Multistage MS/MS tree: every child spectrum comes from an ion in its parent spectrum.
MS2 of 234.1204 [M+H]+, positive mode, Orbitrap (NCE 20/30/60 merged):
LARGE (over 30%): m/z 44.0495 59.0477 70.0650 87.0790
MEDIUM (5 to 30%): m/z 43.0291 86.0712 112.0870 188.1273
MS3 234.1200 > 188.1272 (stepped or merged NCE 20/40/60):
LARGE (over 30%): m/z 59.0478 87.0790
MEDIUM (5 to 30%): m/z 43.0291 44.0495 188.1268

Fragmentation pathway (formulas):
C7H16N5O4+ -(NO2)-> C7H16N4O2+
1. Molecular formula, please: C7H15N5O4
2. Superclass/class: Organic acids and derivatives > Carboxylic acids and derivatives > Amino acids, peptides, and analogues
3. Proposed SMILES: COC(=O)C(N)CCCN=C(N)N[N+](=O)[O-]
